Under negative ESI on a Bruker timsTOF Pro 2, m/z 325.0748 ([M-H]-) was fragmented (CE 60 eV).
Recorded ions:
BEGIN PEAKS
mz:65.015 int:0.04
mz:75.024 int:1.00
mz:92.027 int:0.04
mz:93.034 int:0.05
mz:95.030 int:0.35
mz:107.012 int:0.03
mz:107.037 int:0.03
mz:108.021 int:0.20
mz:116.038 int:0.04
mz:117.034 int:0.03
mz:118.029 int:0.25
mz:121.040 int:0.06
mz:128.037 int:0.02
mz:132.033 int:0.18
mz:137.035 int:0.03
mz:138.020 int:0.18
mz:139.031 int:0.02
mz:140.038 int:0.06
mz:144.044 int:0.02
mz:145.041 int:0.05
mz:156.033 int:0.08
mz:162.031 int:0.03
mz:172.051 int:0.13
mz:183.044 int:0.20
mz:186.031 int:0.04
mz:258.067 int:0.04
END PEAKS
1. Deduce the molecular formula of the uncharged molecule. C16H11FN4O3
2. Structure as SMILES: O=C(Nc1ccnn1-c1ccc([N+](=O)[O-])cc1)c1ccccc1F
